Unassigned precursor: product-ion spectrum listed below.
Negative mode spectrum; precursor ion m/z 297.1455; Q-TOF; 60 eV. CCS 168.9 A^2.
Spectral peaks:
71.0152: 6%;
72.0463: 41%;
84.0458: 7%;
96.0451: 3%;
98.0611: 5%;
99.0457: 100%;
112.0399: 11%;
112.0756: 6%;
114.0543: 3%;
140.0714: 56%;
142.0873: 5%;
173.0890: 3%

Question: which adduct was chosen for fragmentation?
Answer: [M-H]-
Question: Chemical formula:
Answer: C14H22N2O5
Question: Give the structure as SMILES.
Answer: CC(=O)N(CC(=O)O)CC1CN(C(=O)C2CCC2)CCO1
